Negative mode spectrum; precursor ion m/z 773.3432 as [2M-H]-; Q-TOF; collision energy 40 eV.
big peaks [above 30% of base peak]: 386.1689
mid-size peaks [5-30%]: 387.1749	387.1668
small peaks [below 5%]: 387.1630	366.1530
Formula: C21H23F2N3O2
